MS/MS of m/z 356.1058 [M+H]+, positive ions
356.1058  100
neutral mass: 355.0991
candidate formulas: C13H24Cl2N3O2P (+0.6 ppm), C14H21F3NO2PS (+0.7 ppm), C18H17N3O3S (-1.5 ppm); 49 CHNOPSFCl formulas within 5 ppm
formula: C18H17N3O3S
instrument: Orbitrap ID-X
collision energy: 15% (normalized)
